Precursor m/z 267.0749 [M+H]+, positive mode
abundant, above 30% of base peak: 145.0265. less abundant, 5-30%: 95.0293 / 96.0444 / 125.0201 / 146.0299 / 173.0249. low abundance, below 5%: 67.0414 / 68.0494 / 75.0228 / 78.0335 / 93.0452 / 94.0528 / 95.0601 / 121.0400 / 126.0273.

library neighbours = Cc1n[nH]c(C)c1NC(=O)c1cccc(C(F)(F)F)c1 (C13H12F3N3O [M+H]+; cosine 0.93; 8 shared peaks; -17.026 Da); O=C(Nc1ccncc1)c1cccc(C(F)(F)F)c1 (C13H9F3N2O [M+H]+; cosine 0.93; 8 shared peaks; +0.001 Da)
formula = C13H9F3N2O
fragments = 145.0265 C7H4F3+; 125.0201 C7H3F2+; 95.0601 C5H7N2+
groups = amide, benzene ring, pyridine, trifluoromethyl
smiles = O=C(Nc1cccnc1)c1cccc(C(F)(F)F)c1
instrument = Bruker timsTOF Pro 2
collision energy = 60 eV
ccs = 161.9
